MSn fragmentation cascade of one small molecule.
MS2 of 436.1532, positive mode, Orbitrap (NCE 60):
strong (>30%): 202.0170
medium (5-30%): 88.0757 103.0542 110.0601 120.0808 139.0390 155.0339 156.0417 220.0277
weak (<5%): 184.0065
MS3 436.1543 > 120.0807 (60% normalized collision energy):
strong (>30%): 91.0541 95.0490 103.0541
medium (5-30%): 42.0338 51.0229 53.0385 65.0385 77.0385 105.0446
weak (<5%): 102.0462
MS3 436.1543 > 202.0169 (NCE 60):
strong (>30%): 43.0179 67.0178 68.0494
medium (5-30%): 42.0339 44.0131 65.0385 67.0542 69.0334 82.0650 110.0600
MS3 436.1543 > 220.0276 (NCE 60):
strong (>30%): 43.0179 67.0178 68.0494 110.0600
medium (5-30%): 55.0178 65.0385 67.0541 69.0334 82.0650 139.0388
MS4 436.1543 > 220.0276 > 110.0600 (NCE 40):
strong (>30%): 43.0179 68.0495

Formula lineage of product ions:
C20H26N3O6S+ -(C12H16N2O6S)-> C8H10N+
C20H26N3O6S+ -(C13H18N2O2)-> C7H8NO4S+
Precursor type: [M+H]+. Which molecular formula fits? C20H25N3O6S. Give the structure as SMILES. Cc1oc(C)c(S(N)(=O)=O)c1C(=O)NCC(C(=O)N1CCOCC1)c1ccccc1.
